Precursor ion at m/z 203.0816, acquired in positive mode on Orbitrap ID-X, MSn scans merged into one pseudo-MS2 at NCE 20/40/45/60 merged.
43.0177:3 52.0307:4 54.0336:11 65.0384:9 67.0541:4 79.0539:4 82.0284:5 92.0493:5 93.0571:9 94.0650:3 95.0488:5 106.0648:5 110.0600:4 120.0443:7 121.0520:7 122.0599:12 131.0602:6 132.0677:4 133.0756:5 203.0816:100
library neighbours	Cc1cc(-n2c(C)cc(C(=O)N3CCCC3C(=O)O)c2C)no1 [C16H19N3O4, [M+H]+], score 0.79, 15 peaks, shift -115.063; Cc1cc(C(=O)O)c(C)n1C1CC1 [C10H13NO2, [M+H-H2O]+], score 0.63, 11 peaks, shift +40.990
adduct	[M+H-H2O]+
candidate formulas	C11H12N2O3 (+0.4 ppm), C9H14F2N2S (+1.4 ppm), C8H13FN2O4 (-4.8 ppm); 4 CHNOPSFCl formulas within 5 ppm
formula	C11H12N2O3
fragments	122.0599 C7H8NO+; 121.0520 C7H7NO+; 120.0443 C7H6NO+; 93.0571 C6H7N+; 54.0336 C3H4N+
rdbe	7
smiles	Cc1cc(-n2c(C)cc(C(=O)O)c2C)no1
